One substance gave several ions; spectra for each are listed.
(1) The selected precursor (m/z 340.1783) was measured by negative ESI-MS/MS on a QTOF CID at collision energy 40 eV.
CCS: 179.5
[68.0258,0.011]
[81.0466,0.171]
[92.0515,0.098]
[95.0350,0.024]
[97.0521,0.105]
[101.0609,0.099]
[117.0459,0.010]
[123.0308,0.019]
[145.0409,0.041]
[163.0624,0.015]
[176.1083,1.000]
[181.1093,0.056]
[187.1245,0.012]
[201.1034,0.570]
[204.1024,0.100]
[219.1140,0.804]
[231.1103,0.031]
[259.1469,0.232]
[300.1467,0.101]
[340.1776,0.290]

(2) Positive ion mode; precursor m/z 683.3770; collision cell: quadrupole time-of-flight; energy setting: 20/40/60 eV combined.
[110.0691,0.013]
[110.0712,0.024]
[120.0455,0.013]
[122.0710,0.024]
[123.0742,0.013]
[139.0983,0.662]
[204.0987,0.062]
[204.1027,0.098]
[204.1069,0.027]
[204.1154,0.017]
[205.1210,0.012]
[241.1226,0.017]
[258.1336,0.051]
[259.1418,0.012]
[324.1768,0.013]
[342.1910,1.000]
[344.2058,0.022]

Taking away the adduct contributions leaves 341.1856 from 340.1783 as [M-H]-, 341.1849 from 683.3770 as [2M+H]+.
Question: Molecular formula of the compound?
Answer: C18H23N5O2
Question: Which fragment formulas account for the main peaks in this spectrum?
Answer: from the [M-H]- precursor, 300.1467 C15H18N5O2-; 219.1140 C12H15N2O2-; 201.1034 C12H13N2O-; 176.1083 C11H14NO-; 97.0521 C3H5N4-
Question: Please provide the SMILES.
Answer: CC(C)(C)C(=O)Nc1ccccc1C(=O)NCc1nncn1C1CC1
